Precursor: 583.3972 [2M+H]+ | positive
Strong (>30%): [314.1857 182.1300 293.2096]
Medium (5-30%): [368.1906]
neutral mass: 291.1947
formula: C16H25N3O2
precursor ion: C32H51N6O4+
fragments: 182.1300 C9H16N3O+
smiles: Cn1cc(C2CN(C(=O)CCC3CCC3)CC2CO)cn1
instrument: Bruker timsTOF Pro 2
collision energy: 40 eV
ccs: 253.5
